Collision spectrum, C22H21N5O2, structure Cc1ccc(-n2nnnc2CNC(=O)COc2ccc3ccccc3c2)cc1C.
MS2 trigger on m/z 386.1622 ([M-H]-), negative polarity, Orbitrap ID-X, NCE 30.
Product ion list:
strong (>30%): 42.0092 143.0494 145.0763
medium (5-30%): 199.0867 343.1443
